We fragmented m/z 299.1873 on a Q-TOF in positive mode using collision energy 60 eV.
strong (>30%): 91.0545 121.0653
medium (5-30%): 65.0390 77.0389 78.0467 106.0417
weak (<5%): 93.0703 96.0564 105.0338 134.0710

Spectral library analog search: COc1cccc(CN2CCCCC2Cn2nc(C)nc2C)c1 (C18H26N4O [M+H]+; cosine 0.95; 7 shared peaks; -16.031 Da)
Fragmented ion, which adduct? [M+H]+
Determine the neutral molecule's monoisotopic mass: 298.1794
Candidate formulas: C17H22N4O (+2.2 ppm), C11H24F2N4O3 (-5.4 ppm), C13H28ClFN2O2 (-7.7 ppm); 17 CHNOPSFCl formulas within 10 ppm
Neutral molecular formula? C17H22N4O
Ion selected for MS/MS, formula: C17H23N4O+
Top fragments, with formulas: 121.0653 C8H9O+, 106.0417 C5H4N3+, 91.0545 C7H7+, 78.0467 C6H6+, 77.0389 C6H5+, 65.0390 C5H5+
Loss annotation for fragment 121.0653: C9H14N4
Structural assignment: COc1cccc(CN2CCC(Nc3ncccn3)CC2)c1
Record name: N-{1-[(3-methoxyphenyl)methyl]piperidin-4-yl}pyrimidin-2-amine
